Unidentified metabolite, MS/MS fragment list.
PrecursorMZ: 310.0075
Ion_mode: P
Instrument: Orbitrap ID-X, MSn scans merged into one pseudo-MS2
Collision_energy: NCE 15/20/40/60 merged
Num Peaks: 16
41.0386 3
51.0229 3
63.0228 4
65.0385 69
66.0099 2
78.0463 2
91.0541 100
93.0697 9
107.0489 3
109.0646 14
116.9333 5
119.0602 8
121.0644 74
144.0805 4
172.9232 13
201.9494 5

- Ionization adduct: [M+H]+
- Calculate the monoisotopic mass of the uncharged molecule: 309.0001
- State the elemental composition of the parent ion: C13H13BrNO3+
- Assign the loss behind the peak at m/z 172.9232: C8H11NO
- Key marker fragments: 91.0541 = benzyl/tropylium
- Suggest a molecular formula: C13H12BrNO3
- Hydrogen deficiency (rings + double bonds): 8
- Write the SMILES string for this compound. COc1ccccc1CNC(=O)c1ccc(Br)o1
